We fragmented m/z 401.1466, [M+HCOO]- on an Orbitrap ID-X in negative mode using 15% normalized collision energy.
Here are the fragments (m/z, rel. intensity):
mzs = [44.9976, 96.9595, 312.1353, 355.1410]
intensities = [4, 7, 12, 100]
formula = C18H20N4O4
smiles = CC(C)c1cc(C(=O)N2CC3CC2C3c2ocnc2C(N)=O)cc(=O)[nH]1
